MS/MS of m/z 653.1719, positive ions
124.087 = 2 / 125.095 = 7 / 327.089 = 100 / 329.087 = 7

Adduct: [2M+H]+
Formula: C14H13F3N4S
Fragments: 327.089 C14H14F3N4S+
Smiles: c1(C)nnc(CSc2ccc(C#N)c(C(F)(F)F)c2)n1CC
Instrument: Bruker timsTOF Pro 2
Collision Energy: 40 eV
Ccs: 223.8
